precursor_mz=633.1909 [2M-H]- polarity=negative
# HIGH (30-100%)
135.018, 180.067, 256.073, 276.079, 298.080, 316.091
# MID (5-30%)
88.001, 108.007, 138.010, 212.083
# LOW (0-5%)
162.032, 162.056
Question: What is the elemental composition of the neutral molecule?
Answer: C13H14F3N3O3
Question: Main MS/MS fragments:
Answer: 316.091 C13H13F3N3O3-, 276.079 C13H11FN3O3-, 256.073 C13H10N3O3-, 212.083 C12H10N3O-, 180.067 C9H10NO3-, 162.056 C9H8NO2-, 138.010 C5HFN3O-, 135.018 C4H2F3N2-
Question: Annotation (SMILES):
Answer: O=C(O)C1CC2CC(NC(=O)c3[nH]ncc3C(F)(F)F)C2C1
Question: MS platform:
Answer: Bruker timsTOF Pro 2
Question: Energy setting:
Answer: 60 eV
Question: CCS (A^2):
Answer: 229.2
